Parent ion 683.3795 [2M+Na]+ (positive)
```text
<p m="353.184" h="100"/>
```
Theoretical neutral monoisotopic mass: 330.1943. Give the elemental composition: C19H26N2O3. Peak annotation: 353.184 C19H26N2NaO3+. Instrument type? Bruker timsTOF Pro 2. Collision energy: 20 eV. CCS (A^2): 276.4.
